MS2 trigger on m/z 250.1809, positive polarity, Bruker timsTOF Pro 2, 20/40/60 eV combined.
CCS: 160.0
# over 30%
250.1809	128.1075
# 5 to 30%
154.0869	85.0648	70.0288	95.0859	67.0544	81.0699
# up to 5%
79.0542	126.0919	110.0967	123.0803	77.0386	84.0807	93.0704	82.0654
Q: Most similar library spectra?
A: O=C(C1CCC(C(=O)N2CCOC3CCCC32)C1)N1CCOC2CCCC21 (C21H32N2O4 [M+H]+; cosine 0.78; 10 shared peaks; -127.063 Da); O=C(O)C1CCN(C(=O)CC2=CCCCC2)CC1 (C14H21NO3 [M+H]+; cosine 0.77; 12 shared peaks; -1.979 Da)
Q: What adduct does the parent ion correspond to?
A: [M+H-H2O]+
Q: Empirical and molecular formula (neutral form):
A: C15H25NO3
Q: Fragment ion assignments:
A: 154.0869 C8H12NO2+, 128.1075 C7H14NO+, 95.0859 C7H11+, 85.0648 C5H9O+, 70.0288 C3H4NO+
Q: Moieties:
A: amide; alcohol; morpholine
Q: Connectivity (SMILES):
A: O=C(CC1(O)CCCCC1)N1CCOC2CCCC21
